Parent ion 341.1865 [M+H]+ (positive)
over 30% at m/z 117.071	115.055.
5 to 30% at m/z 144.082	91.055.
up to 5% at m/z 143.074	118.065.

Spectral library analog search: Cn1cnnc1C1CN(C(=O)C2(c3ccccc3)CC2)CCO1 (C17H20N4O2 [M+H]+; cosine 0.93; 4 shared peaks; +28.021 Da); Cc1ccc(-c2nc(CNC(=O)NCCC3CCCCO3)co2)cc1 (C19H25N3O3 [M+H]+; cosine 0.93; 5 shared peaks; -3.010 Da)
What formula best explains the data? C20H24N2O3
State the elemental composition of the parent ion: C20H25N2O3+
Q: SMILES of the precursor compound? Cc1ccc(-c2nc(CN3C(C(=O)O)CC4CCCCC43)co2)cc1
MS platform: Bruker timsTOF Pro 2
Energy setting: 60 eV
CCS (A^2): 183.8
